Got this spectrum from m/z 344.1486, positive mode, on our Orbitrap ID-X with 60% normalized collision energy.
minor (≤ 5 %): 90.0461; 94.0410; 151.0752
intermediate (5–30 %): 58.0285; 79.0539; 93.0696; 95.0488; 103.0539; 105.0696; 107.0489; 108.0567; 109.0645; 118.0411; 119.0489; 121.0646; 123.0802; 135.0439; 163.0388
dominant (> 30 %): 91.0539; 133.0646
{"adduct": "[M+H]+", "formula": "C19H21NO5", "diagnostic_ions": "91.0539 = benzyl/tropylium", "smiles": "COc1ccc(C(CO)N(C)C(=O)c2cc(C(=O)O)ccc2C)cc1"}
